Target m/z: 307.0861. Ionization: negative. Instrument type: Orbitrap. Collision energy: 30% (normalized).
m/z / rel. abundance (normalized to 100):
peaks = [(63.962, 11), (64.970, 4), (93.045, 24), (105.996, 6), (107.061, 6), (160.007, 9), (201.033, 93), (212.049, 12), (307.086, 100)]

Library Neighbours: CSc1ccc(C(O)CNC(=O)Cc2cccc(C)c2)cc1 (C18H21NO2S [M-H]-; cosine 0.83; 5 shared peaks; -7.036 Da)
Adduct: [M-H]-
Neutral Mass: 308.0943
Candidate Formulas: C8H17ClN8OS (-0.3 ppm), C10H14F2N4O5 (+0.5 ppm), C13H16N4O3S (-3.0 ppm), C12H21Cl2F3O (+4.0 ppm); 28 CHNOPSFCl formulas within 5 ppm
Formula: C13H16N4O3S
Fragments: 212.049 C8H10N3O2S-, 201.033 C7H9N2O3S-, 160.007 C5H6NO3S-, 93.045 C5H5N2-, 63.962 O2S-
Name: 3,5-dimethyl-N-[1-(pyridin-2-yl)azetidin-3-yl]-1,2-oxazole-4-sulfonamide
Smiles: Cc1noc(C)c1S(=O)(=O)NC1CN(c2ccccn2)C1
